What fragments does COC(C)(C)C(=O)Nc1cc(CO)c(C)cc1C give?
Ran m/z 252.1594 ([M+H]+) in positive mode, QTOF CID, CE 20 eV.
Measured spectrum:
#m/z  rel. int.  assignment
202.124  100  C13H16NO+
234.149  78  C14H20NO2+
192.139  71  C12H18NO+
73.065  42  C4H9O+
159.119  30
174.129  30  C12H16N+
134.097  29  C9H12N+
134.094  26
Ion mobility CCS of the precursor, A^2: 159.9
